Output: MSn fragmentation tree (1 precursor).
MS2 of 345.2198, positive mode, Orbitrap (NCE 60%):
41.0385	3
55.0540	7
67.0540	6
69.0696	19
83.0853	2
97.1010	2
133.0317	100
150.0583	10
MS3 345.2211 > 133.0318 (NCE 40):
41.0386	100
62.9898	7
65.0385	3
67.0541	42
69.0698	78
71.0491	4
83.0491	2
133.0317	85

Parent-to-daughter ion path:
C17H33N2O3S+ -(C12H24N2O)-> C5H9O2S+
In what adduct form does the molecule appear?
[M+H]+
Neutral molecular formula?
C17H32N2O3S
Structure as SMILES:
CCCCC1CCC(CNC(=O)NCC2CCS(=O)(=O)C2)CC1
